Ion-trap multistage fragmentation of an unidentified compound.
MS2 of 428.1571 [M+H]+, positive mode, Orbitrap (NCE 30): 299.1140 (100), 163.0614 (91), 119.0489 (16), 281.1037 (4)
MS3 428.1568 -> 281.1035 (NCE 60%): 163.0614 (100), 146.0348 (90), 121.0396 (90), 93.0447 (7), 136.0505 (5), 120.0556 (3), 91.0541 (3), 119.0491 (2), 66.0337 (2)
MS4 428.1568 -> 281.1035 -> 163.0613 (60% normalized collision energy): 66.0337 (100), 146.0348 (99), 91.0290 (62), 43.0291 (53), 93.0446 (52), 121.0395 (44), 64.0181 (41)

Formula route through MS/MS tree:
C20H22N5O6+ -(C5H9NO4)-> C15H13N4O2+ -(C8H6O)-> C7H7N4O+
Question: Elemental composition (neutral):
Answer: C20H21N5O6
Question: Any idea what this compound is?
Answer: Pemetrexed (disodium hemipenta
Question: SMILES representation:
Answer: NC1=NC(=O)C2C(CCc3ccc(C(=O)NC(CCC(=O)O)C(=O)O)cc3)=CN=C2N1
